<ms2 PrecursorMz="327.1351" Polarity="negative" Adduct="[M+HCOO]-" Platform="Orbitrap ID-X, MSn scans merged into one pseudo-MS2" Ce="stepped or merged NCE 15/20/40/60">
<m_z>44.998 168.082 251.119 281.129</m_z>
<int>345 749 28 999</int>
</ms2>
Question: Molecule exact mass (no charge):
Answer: 282.1368
Question: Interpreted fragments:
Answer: 281.129 C17H17N2O2-; 168.082 C12H10N-
Question: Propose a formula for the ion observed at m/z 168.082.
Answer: C12H10N-
Question: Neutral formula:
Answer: C17H18N2O2
Question: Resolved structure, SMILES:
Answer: Cc1cccc(-c2cncc(C(=O)NC3CCOC3)c2)c1
